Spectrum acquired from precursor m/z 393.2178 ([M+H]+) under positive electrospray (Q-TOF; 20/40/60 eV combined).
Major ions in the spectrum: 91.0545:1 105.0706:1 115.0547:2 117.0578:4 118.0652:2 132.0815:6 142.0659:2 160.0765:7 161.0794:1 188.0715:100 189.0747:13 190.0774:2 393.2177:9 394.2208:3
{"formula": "C24H28N2O3", "smiles": "Cc1ccccc1C1(CNC(=O)c2ccc3c(c2)CCC(=O)N3C)CCOCC1"}
